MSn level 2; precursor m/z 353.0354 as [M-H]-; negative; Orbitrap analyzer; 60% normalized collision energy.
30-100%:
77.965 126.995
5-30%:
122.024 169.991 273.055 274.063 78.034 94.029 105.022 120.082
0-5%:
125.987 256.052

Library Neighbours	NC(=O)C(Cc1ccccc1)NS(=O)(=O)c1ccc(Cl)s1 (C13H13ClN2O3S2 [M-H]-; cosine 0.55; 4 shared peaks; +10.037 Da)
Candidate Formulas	C15H15ClN2O4S (-4.0 ppm), C13H9ClF2N6O2 (-4.7 ppm), C17H11FN4S2 (+5.0 ppm); 77 CHNOPSFCl formulas within 5 ppm
Formula	C15H15ClN2O4S
Fragments	169.991 C6H4NO3S-; 126.995 C6H4ClO-; 77.965 NO2S-
Class	Benzene and substituted derivatives / Anilides
Name	Xipamide
Smiles	Cc1cccc(C)c1NC(=O)c1cc(S(N)(=O)=O)c(Cl)cc1O
